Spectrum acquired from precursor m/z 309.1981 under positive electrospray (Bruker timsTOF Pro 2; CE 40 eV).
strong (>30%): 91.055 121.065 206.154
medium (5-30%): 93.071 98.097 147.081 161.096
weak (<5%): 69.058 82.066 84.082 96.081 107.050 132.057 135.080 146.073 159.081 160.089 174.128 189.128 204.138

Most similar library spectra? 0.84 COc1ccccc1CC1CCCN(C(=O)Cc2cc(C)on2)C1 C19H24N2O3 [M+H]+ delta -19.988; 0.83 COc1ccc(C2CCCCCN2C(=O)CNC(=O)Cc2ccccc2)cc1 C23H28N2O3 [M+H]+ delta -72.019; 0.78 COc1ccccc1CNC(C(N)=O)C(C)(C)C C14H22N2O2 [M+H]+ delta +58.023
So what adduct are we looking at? [M+H]+
MolecularFormula: C17H25FN2O2
Telltale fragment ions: 84.082 = tetrahydropyridinium (piperidine type)
Functional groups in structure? methoxy, urea, benzene ring, piperidine
Predicted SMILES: COc1ccccc1CC1CCN(C(=O)NCCCF)CC1
